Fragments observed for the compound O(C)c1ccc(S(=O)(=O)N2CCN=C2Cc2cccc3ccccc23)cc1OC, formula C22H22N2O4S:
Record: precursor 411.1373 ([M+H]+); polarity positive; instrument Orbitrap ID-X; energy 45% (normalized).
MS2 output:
mass/charge   intensity [%] annotation
-----------------------------------------
155.0696      100
153.0540      54
209.1068      48            C14H13N2+
165.0654      40
137.0592      30            C8H9O2+
201.0211      18            C8H9O4S+
81.0443       13            C4H5N2+
79.0538       12            C6H7+
122.0357      10            C7H6O2+
109.0643      8             C7H9O+
95.0487       8             C6H7O+
94.0408       6             C6H6O+
125.0592      3             C7H9O2+
81.0694       3             C6H9+
66.0460       2
44.0493       2             C2H6N+
